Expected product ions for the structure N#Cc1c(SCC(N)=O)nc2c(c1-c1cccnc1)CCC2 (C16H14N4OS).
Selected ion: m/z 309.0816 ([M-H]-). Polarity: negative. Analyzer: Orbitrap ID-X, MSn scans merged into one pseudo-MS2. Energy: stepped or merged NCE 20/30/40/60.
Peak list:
# abundant [over 30%]
235.0989, 250.0445 [C14H8N3S-]
# less abundant [5 to 30%]
57.9756, 90.0097, 218.0723 [C14H8N3-], 233.0833, 251.0523, 266.0757 [C15H12N3S-], 292.0551 [C16H10N3OS-], 309.0808 [C16H13N4OS-]
# low abundance [up to 5%]
208.0881 [C13H10N3-]
